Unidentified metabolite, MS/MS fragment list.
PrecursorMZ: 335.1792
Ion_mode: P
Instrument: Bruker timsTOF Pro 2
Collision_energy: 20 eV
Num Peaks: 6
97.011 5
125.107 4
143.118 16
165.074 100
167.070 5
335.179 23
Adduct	[M+H]+
Formula	C18H26N2O2S
Groups	amide; piperidine; thiophene
Smiles	NC(=O)CC1CCN(C(=O)C2(c3cccs3)CCCCC2)CC1
Name	2-{1-[1-(thiophen-2-yl)cyclohexanecarbonyl]piperidin-4-yl}acetamide
